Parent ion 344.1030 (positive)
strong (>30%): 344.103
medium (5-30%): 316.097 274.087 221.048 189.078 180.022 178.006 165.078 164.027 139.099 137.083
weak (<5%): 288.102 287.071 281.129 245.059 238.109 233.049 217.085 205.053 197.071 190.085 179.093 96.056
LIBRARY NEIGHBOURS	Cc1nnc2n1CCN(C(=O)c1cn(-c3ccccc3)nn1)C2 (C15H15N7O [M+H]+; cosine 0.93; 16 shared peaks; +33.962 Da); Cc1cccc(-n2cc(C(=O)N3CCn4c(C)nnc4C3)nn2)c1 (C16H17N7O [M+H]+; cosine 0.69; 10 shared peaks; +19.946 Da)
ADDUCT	[M+H]+
NEUTRAL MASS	343.0948
FORMULA	C15H14ClN7O
FRAGMENTS	165.078 C7H9N4O+; 139.099 C6H11N4+; 137.083 C6H9N4+
SMILES	Cc1nnc2n1CCN(C(=O)c1cn(-c3ccccc3Cl)nn1)C2
INSTRUMENT	Bruker timsTOF Pro 2
COLLISION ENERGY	20 eV
CCS	185.4
